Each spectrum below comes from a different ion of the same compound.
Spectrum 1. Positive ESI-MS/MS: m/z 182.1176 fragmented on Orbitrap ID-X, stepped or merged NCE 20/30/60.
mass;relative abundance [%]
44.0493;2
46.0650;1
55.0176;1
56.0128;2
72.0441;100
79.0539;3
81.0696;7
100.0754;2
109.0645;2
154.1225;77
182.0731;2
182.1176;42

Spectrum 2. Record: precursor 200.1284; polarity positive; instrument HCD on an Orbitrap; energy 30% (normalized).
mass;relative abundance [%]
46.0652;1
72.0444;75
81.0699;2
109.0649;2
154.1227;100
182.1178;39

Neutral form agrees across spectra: 199.1209 from 182.1176 as [M+H-H2O]+; 199.1211 from 200.1284 as [M+H]+.
Formula: C10H17NO3
Fragments: from the [M+H]+ precursor, 182.1178 C10H16NO2+, 154.1227 C9H16NO+, 72.0444 C3H6NO+
Smiles: N(C)(C)C(=O)C1CCC(C(=O)O)CC1
